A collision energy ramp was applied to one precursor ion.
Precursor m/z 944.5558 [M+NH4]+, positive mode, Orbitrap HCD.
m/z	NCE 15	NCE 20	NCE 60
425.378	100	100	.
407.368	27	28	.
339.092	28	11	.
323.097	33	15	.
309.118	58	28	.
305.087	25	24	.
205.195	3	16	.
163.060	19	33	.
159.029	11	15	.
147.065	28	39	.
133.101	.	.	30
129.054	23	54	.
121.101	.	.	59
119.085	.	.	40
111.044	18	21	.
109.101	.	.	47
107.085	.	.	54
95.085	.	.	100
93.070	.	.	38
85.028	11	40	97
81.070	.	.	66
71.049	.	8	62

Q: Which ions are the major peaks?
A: 425.378 C30H49O+, 407.368 C30H47+, 323.097 C12H19O10+, 309.118 C12H21O9+, 305.087 C12H17O9+, 205.195 C15H25+, 163.060 C6H11O5+, 147.065 C6H11O4+
Q: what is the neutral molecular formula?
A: C48H78O17
Q: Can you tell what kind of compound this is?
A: Terpene glycosides
Q: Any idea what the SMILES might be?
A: CC1OC(OC2C(OC3C(OC4CCC5(C)C(CCC6(C)C5CC=C5C7CC(C)(C)CC(O)C7(C)CCC56C)C4(C)C)OC(C(=O)O)C(O)C3O)OC(CO)C(O)C2O)C(O)C(O)C1O
